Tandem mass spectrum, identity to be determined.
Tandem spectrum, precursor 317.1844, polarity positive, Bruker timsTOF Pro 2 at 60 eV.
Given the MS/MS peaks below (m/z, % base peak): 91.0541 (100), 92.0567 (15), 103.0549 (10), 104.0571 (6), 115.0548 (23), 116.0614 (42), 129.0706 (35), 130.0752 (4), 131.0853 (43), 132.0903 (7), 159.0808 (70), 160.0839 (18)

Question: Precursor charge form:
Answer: [M+H]+
Question: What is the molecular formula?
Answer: C18H24N2O3
Question: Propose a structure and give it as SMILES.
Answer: C(N)(=O)C1(COC)CCCN1C(=O)c1ccc2c(c1)CCCC2
Question: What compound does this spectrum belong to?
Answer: 2-(methoxymethyl)-1-(5,6,7,8-tetrahydronaphthalene-2-carbonyl)pyrrolidine-2-carboxamide
